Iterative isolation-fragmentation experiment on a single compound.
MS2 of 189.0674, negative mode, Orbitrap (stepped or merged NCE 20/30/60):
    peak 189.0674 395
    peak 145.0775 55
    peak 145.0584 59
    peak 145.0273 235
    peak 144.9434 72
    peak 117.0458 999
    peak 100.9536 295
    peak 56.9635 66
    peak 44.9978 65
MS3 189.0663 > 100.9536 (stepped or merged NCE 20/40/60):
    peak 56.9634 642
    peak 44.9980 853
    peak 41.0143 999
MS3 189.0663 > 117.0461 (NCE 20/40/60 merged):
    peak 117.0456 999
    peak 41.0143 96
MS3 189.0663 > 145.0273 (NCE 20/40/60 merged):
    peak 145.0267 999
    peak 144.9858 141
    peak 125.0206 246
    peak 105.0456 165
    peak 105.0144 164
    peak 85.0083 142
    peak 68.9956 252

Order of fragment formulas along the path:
C10H9N2O2- -(C3H4O2)-> C7H5N2-
Adduct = [M-H]-
Formula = C10H10N2O2
Smiles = CC(C(=O)O)n1cnc2ccccc21
